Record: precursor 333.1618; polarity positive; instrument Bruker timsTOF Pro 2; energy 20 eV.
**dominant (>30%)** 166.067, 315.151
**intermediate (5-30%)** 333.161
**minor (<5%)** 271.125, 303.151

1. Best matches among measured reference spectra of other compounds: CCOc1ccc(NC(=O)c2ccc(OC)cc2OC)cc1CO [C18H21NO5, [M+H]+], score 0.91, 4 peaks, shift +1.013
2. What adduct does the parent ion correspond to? [M+H]+
3. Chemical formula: C18H21FN2O3
4. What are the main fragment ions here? 315.151 C18H20FN2O2+; 271.125 C16H16FN2O+; 166.067 C9H9FNO+
5. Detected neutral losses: H2O (water) to 315.151
6. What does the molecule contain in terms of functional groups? amide, alcohol, aniline nitrogen, benzene ring, aryl fluoride
7. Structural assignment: C(O)c1cc(NC(=O)c2ccc(N(C)C)cc2F)ccc1OCC
